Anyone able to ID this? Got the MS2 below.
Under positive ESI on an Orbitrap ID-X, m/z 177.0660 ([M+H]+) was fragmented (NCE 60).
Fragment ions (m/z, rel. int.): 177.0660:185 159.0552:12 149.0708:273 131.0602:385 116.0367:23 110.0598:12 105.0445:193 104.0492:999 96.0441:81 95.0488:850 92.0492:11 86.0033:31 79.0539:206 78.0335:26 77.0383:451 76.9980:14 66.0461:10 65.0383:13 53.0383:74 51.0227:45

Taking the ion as [M+H]+, the neutral mass is 177.0660 - 1.0073 = 176.0587 Da.
Tolerance 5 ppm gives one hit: C9H8N2O2, mass error +0.8 ppm, RDBE 7.
Sub-formulas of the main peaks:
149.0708 C8H9N2O+, loss of carbon monoxide (CO)
131.0602 C8H7N2+, loss of formic acid (or H2O + CO) (CH2O2)
Substructure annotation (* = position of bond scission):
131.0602 *c1cn2ccc(C)cc2n1
So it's Cc1ccn2cc(C(=O)O)nc2c1, which fits C9H8N2O2.
